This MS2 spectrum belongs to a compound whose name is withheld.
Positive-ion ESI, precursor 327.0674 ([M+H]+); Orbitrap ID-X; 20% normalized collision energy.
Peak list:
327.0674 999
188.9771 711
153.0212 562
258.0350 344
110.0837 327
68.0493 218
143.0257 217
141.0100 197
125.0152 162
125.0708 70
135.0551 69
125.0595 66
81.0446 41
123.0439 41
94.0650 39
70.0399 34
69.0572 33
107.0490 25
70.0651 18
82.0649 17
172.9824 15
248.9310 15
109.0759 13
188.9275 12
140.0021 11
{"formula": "C13H15ClN4O2S", "smiles": "Cc1ccc(Cl)cc1S(=O)(=O)N1CCC(n2ccnn2)C1"}
